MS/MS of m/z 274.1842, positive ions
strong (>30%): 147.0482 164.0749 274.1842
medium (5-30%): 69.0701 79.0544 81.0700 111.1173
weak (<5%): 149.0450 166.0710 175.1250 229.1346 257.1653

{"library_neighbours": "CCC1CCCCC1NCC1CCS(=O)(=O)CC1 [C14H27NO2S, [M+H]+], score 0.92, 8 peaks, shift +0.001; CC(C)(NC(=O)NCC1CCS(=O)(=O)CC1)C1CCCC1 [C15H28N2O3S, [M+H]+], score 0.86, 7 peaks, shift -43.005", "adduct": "[M+H]+", "formula": "C14H27NO2S", "fragments": "164.0749 C6H14NO2S+, 147.0482 C6H11O2S+, 81.0700 C6H9+", "smiles": "CC1CCC(NCC2CCS(=O)(=O)CC2)CC1C", "instrument": "Bruker timsTOF Pro 2", "collision_energy": "20/40/60 eV combined", "ccs": "167.5"}
